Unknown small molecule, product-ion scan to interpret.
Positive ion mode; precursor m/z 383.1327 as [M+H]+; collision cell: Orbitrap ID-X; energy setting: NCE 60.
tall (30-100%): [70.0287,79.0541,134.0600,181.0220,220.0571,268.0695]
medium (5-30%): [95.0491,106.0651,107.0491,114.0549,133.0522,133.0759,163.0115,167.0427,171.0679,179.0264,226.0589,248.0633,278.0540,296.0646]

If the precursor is [M+H]+, then M = 383.1327 - 1.0073 = 382.1254 Da.
Elemental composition C17H17F3N4O3 (+0.4 ppm, RDBE 10), picked from 71 formulas within 5 ppm.
Given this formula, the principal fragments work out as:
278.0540 C13H7F3N3O+, loss of C4H11NO2
268.0695 C12H9F3N3O+, loss of C5H9NO2
248.0633 C12H8F2N3O+, loss of C5H10FNO2
134.0600 C8H8NO+, loss of C9H10F3N3O2
133.0759 C8H9N2+, loss of C9H9F3N2O3
106.0651 C7H8N+, loss of C10H10F3N3O3
70.0287 C3H4NO+, loss of C14H14F3N3O2
ID: Cc1c(NC(=O)c2cc(C(F)(F)F)[nH]n2)cccc1C(=O)N1CCOCC1  FORMULA: C17H17F3N4O3
